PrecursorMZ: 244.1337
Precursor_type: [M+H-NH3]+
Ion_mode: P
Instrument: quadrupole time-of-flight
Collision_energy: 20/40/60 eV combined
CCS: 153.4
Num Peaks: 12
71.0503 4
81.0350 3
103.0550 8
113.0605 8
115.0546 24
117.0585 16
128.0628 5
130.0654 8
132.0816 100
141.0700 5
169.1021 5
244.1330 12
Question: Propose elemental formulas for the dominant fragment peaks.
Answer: 132.0816 C9H10N+, 130.0654 C9H8N+, 117.0585 C8H7N+, 115.0546 C9H7+, 113.0605 C6H9O2+, 103.0550 C8H7+, 81.0350 C5H5O+, 71.0503 C4H7O+
Question: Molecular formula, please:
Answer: C15H20N2O2
Question: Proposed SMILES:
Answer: COC1CC(C(=O)NC2Cc3ccccc3C2N)C1
